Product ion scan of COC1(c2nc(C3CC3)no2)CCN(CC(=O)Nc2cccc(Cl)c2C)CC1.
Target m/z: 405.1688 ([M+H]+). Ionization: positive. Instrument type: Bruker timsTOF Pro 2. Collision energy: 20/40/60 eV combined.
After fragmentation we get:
95.062 26
110.061 26
154.043 274
163.088 88
192.114 138
204.114 180
206.130 36
211.064 83
236.140 350
263.095 45
373.144 272
405.169 999
CCS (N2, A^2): 206.7
